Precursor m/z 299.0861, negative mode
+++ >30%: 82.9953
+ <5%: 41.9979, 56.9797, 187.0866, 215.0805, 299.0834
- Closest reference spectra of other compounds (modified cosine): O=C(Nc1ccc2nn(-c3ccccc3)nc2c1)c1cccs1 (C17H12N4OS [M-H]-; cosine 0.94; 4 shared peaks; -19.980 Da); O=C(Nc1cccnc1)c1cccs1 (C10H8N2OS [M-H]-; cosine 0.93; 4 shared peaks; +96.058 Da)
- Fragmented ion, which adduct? [M-H]-
- Deduce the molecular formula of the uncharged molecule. C16H16N2O2S
- 2D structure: Cc1cc(NC(=O)c2ccsc2)ccc1N1CCCC1=O
- MS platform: Orbitrap ID-X
- Energy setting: 45% (normalized)
